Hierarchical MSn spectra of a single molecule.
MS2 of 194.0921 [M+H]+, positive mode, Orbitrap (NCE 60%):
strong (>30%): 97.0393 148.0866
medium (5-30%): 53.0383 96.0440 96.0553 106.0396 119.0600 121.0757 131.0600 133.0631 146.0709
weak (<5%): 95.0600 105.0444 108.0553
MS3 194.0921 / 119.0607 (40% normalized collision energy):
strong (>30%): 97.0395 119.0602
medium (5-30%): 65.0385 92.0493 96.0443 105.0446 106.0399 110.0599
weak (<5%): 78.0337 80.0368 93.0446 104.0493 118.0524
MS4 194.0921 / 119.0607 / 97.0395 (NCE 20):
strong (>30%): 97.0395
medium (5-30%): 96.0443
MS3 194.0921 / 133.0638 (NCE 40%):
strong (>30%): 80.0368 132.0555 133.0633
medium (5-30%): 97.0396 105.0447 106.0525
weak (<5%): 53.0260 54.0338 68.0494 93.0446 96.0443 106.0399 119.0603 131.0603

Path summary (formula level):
C9H12N3O2+, minus C2H5NO2 gives C7H7N2+
Question: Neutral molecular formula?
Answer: C9H11N3O2
Question: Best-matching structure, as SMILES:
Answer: O=C(O)C1CCCN1c1ncccn1
Question: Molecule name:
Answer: 1-(pyrimidin-2-yl)pyrrolidine-2-carboxylic acid
